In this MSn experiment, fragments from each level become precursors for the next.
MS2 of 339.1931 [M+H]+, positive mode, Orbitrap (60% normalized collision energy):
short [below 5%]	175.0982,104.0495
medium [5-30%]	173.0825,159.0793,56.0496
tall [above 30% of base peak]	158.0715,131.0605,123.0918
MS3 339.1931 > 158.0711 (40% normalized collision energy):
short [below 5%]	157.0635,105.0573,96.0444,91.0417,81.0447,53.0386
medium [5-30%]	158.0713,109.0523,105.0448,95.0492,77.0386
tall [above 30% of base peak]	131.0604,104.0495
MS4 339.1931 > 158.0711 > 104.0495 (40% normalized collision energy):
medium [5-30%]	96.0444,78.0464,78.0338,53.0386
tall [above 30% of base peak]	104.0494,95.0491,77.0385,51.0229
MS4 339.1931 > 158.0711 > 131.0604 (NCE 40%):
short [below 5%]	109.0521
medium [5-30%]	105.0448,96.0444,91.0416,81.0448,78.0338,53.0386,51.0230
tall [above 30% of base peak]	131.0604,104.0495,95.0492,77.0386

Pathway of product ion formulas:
C18H23N6O+ -(C9H15N3O)-> C9H8N3+ -(C2H2N2)-> C7H6N+
C18H23N6O+ -(C9H15N3O)-> C9H8N3+ -(CHN)-> C8H7N2+
Which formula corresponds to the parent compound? C18H22N6O
Translate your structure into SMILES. Cc1nn(C)c(C)c1CCC(=O)NCc1ccc(-n2ccnc2)nc1
